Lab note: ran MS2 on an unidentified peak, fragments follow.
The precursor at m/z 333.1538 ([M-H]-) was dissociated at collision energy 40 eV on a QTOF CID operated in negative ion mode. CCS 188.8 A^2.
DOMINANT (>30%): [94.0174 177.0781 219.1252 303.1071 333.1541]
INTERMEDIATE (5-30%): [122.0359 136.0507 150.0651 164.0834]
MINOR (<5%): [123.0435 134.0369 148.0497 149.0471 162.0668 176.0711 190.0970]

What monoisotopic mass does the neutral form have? 334.1605. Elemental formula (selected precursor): C17H19F2N4O-. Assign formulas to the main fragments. 219.1252 C11H15N4O-, 177.0781 C8H9N4O-, 94.0174 C4H2N2O-. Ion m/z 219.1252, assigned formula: C11H15N4O-. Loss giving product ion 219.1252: C6H4F2. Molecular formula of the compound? C17H20F2N4O. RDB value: 9. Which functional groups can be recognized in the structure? amide; tertiary amine; benzene ring; piperazine; pyrazole; aryl fluoride. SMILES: CCC(c1ccc(F)cc1F)N1CCN(C(=O)c2cn[nH]c2)CC1. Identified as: 1-[1-(2,4-difluorophenyl)propyl]-4-(1H-pyrazole-4-carbonyl)piperazine.
